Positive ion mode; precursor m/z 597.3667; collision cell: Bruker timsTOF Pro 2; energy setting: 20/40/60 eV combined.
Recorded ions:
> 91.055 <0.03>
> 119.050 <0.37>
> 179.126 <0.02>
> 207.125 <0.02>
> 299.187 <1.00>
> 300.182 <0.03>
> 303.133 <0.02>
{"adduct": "[2M+H]+", "formula": "C17H22N4O", "precursor_ion": "C34H45N8O2+", "fragments": "299.187 C17H23N4O+; 119.050 C8H7O+", "smiles": "CCn1cnnc1C1CCN(C(=O)c2ccccc2C)CC1"}
